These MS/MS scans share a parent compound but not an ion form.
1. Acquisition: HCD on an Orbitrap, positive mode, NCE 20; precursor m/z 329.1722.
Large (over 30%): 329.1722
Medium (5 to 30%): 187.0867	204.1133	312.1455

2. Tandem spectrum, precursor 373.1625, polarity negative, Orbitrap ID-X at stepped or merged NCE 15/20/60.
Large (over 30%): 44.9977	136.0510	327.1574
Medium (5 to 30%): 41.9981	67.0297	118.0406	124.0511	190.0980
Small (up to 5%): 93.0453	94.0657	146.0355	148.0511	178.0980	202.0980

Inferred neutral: 328.1649 from 329.1722 as [M+H]+, 328.1643 from 373.1625 as [M+HCOO]-
Which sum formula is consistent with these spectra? C16H20N6O2. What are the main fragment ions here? from the [M+H]+ precursor, 312.1455 C16H18N5O2+, 204.1133 C11H14N3O+, 187.0867 C11H11N2O+. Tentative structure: CNC(=O)c1ccn(C2CCCN(c3ccncc3C(N)=O)C2)n1.
